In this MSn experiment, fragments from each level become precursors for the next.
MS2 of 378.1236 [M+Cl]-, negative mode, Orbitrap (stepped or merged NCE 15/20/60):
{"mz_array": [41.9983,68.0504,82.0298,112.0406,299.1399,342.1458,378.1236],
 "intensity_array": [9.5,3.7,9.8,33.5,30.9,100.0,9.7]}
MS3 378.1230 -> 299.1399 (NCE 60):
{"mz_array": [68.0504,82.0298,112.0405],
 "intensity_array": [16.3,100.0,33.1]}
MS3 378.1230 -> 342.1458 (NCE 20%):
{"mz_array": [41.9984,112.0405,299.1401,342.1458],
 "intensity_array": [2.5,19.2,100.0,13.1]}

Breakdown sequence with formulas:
C18H21ClN3O4- -(ClH)-> C18H20N3O4-
- Which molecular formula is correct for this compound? C18H21N3O4
- Predicted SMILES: OCCn1cc(CNC(=O)c2ccc3c(c2)CCCC3)c(=O)[nH]c1=O
